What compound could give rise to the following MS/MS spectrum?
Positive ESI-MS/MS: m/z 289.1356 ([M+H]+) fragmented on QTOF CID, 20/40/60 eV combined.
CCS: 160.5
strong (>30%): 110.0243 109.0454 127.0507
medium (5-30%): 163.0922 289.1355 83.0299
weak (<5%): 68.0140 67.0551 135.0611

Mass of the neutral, [M+H]+ basis: 289.1356 - 1.0073 = 288.1283 Da
Of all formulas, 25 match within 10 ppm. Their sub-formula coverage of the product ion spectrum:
C13H18F2N2O3 -0.8 ppm, 99%
C16H17FN2O2 +3.2 ppm, 99%
C13H21FN2O2S -8.5 ppm, 99%
Product-ion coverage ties C16H17FN2O2 with C13H18F2N2O3; formula assigned as C16H17FN2O2 (+3.2 ppm, RDBE 9).
Major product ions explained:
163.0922 C11H12F+, loss of C5H6N2O2
127.0507 C5H7N2O2+, loss of C11H11F
110.0243 C5H4NO2+, loss of C11H14FN
109.0454 C7H6F+, loss of C9H12N2O2; fluorobenzyl
Annotation: Cc1ocnc1C(=O)NC1CCC(c2cccc(F)c2)C1, C16H17FN2O2
Alternative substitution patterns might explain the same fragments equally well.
